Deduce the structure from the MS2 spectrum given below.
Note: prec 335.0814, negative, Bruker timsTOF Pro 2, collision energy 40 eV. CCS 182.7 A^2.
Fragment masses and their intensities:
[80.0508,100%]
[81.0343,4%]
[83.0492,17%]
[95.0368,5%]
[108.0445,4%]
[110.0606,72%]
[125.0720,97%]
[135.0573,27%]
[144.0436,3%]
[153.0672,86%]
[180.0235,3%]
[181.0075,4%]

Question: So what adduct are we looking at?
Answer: [M-H]-
Question: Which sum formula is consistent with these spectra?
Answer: C16H17ClN2O4
Question: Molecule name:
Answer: 3-(2-chlorophenyl)-3-{[5-(propan-2-yl)-1,3-oxazol-4-yl]formamido}propanoic acid
Question: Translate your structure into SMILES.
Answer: CC(C)c1ocnc1C(=O)NC(CC(=O)O)c1ccccc1Cl
